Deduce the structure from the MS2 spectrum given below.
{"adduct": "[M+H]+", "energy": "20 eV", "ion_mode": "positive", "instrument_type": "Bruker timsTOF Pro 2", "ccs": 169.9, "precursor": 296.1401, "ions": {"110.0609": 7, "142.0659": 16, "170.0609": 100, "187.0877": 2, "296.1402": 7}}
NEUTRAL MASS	295.1321
FRAGMENTS	170.0609 C11H8NO+; 142.0659 C10H8N+; 110.0609 C6H8NO+
FORMULA	C17H17N3O2
SMILES	Cc1noc(C)c1CNC(=O)Cc1cccc2cccnc12
